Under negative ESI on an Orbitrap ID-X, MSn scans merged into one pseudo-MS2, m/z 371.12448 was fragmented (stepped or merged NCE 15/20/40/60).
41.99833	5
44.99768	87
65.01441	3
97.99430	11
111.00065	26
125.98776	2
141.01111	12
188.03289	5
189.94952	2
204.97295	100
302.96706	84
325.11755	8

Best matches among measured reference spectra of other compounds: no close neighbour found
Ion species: [M+HCOO]-
Formulas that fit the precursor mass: C15H22ClF3O2 (+0.7 ppm), C18H18N2O4 (-1.2 ppm), C19H19FN2S (+3.0 ppm); 27 CHNOPSFCl formulas within 5 ppm
Assigned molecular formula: C18H18N2O4
Main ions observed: 41.99833 CNO-
Groups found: methoxy, urea, benzene ring, furan
Suggested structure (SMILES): COc1ccc(CNC(=O)NCc2ccc(-c3ccco3)o2)cc1
